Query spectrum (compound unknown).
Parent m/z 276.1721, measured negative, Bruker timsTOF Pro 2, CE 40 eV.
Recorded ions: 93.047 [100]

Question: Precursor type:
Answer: [M-H]-
Question: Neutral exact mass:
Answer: 277.1790
Question: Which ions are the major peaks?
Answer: 93.047 C5H5N2-
Question: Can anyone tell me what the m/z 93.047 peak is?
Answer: C5H5N2-
Question: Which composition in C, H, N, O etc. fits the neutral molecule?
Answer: C15H23N3O2
Question: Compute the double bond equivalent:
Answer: 6
Question: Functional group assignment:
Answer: alcohol, urea, pyridine
Question: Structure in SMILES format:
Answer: CC(CO)(NC(=O)Nc1ccncc1)C1CCCCC1
